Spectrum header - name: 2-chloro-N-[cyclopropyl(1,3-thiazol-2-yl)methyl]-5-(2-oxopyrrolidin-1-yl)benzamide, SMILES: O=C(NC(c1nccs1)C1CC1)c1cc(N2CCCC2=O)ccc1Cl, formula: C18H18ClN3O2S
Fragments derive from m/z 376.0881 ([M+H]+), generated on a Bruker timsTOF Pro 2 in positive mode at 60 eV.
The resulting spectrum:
S (> 30 %): 123.0144 [C6H5NS+] 136.0223 [C7H6NS+] 138.0379 [C7H8NS+]
M (5–30 %): 98.0065 [C4H4NS+] 105.0578 [C7H7N+] 166.0058 [C8H5ClNO+] 194.0373 [C10H9ClNO+]
W (≤ 5 %): 94.0658 104.0506 [C7H6N+] 111.0270 130.0658 [C9H8N+] 131.0734 [C9H9N+] 222.0322 [C11H9ClNO2+]
